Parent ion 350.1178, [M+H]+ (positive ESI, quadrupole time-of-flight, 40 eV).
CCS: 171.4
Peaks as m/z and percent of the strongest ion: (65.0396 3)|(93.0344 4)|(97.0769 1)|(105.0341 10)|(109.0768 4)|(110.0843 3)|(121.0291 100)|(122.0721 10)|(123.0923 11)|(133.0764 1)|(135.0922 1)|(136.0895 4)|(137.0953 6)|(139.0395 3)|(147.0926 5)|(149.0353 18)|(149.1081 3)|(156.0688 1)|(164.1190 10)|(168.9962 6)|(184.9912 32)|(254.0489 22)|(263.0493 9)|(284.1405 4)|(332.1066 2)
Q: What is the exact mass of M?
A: 349.1096
Q: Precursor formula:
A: C16H20N3O4S+
Q: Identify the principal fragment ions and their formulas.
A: 254.0489 C11H12NO4S+; 184.9912 C7H5O4S+; 168.9962 C7H5O3S+; 164.1190 C9H14N3+; 123.0923 C7H11N2+; 122.0721 C6H8N3+; 121.0291 C7H5O2+; 105.0341 C7H5O+
Q: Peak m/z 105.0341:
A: C7H5O+
Q: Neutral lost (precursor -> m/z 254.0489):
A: C5H8N2
Q: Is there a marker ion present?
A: 105.0341 = benzoyl
Q: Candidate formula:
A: C16H19N3O4S
Q: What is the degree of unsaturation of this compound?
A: 9
Q: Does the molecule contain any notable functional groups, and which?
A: carboxylic acid; sulfonamide; benzene ring; pyrrolidine; pyrazole
Q: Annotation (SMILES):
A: O=C(O)c1cccc(S(=O)(=O)N2CCCC2c2cnn(C)c2C)c1
Q: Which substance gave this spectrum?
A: 3-{[2-(1,5-dimethyl-1H-pyrazol-4-yl)pyrrolidin-1-yl]sulfonyl}benzoic acid
